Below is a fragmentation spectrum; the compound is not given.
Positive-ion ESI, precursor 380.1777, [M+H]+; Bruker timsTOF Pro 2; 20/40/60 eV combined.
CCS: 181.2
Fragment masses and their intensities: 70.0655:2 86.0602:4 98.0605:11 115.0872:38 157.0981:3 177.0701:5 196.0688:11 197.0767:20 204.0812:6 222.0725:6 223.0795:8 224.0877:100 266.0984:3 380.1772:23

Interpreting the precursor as [M+H]+ gives M = 380.1777 - 1.0073, i.e. 379.1704 Da.
A 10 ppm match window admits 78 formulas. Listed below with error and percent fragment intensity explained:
C13H25N5O8 +0.3 ppm, 95%
C13H24F2N7O2P +1.9 ppm, 96%
C22H22FN3O2 +2.2 ppm, 100%
Most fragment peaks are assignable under C22H22FN3O2, so it is kept (+2.2 ppm, RDBE 13).
Main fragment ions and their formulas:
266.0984 C17H13FNO+, loss of C5H10N2O
224.0877 C15H11FN+, loss of C7H12N2O2
223.0795 C15H10FN+, loss of C7H13N2O2
222.0725 C15H9FN+, loss of C7H14N2O2
204.0812 C15H10N+, loss of C7H13FN2O2
177.0701 C14H9+, loss of C8H14FN3O2
115.0872 C5H11N2O+, loss of C17H12FNO
98.0605 C5H8NO+, loss of C17H15FN2O
86.0602 C4H8NO+, loss of C18H15FN2O
Proposed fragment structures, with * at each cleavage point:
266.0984 *C(=O)CCc1c(-c2ccc(F)cc2)[nH]c2ccccc12
224.0877 *Cc1c(-c2ccc(F)cc2)[nH]c2ccccc12
223.0795 *Cc1c(-c2ccc(F)cc2)[nH]c2ccccc12
222.0725 *Cc1c(-c2ccc(F)cc2)[nH]c2ccccc12
The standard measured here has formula C22H22FN3O2 and structure NC(=O)C1CCN(C(=O)CCc2c(-c3ccc(F)cc3)[nH]c3ccccc23)C1.
